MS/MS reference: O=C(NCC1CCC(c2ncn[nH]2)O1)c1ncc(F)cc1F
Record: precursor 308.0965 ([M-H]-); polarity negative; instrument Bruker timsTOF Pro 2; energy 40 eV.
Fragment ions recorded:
261.0784,3 <C12H10FN4O2->; 243.0709,3; 193.0736,4 <C8H9N4O2->; 179.0379,4; 179.0263,2 <C8H4FN2O2->
176.0390,3; 163.0320,2; 151.0313,6 <C7H4FN2O->; 136.0318,25; 114.0164,22 <C5H2F2N->
108.0568,100 <C5H6N3->; 107.0490,3; 96.0209,8 <C3H2N3O->; 94.0408,3 <C4H4N3->; 74.0095,2
74.0038,17 <C5N->
Collision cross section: 163.2
